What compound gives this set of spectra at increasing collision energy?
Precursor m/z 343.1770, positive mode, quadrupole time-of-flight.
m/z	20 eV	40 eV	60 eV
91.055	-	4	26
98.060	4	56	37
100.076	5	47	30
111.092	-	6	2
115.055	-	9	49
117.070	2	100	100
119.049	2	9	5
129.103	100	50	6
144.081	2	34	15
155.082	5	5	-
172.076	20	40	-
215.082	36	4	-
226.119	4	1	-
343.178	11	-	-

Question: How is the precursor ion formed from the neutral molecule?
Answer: [M+H]+
Question: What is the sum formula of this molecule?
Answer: C18H22N4O3
Question: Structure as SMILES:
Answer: CNC(=O)C1CCN(C(=O)NCc2coc(-c3ccc(C)cc3)n2)C1
